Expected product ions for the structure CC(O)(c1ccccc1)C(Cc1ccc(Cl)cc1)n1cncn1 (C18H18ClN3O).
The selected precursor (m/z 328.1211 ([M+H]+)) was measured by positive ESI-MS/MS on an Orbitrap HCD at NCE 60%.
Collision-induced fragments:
(70.040;100)
(105.070;4)
(125.015;19)
